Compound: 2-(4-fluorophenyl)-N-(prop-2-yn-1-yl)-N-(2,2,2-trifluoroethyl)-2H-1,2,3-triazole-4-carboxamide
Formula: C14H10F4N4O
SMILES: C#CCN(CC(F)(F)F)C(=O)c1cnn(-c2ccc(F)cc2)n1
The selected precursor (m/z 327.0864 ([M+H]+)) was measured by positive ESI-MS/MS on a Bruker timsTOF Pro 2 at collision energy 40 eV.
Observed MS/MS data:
- 83.030 [2]
- 107.030 [8]
- 134.041 [17]
- 135.036 [18]
- 190.042 [100] [C9H5FN3O+]
- 271.061 [3] [C11H7F4N4+]
CCS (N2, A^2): 167.1
